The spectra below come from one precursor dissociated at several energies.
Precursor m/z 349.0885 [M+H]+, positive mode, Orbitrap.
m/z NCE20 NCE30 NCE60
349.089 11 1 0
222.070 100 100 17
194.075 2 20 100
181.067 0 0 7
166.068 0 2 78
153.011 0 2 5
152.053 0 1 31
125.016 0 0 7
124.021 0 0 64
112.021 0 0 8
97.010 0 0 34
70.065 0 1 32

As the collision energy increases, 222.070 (C10H12N3OS+) gives way to 194.075 (C9H12N3S+) as the dominant ion.
1. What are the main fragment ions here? 222.070 C10H12N3OS+, 194.075 C9H12N3S+, 70.065 C4H8N+
2. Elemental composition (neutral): C16H17ClN4OS
3. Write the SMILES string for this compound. O=C(CSc1ccc(N2CCCC2)nn1)Nc1ccc(Cl)cc1
4. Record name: N~1~-(4-CHLOROPHENYL)-2-{[6-(1-PYRROLIDINYL)-3-PYRIDAZINYL]SULFANYL}ACETAMIDE
